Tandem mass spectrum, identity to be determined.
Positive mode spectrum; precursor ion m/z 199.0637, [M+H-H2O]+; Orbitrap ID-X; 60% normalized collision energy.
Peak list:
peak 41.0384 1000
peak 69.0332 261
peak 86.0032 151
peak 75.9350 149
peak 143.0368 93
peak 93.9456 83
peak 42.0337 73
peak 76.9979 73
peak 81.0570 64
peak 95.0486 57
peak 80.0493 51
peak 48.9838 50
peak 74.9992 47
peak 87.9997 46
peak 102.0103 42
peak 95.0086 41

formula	C9H13ClN2O2
groups	carboxylic acid, pyrazole, aryl chloride
smiles	Cc1nn(CC(C)C(=O)O)c(C)c1Cl
